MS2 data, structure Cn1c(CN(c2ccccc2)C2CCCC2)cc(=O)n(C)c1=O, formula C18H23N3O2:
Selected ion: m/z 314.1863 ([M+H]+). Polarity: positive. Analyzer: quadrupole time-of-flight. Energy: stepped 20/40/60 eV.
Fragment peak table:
93.058|0.10 [C6H7N+] 106.066|0.22 [C7H8N+] 117.058|0.12 [C8H7N+] 118.065|0.07 [C8H8N+] 119.073|0.07 [C8H9N+] 125.072|0.04 [C6H9N2O+] 130.066|0.07 [C9H8N+] 132.081|0.58 [C9H10N+] 141.066|0.07 [C6H9N2O2+] 158.061|0.12 161.120|0.41 [C11H15N+] 174.080|0.04 174.128|0.07 [C12H16N+] 189.103|0.20 246.124|1.00 [C13H16N3O2+] 314.187|0.20 [C18H24N3O2+].
CCS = 175.1
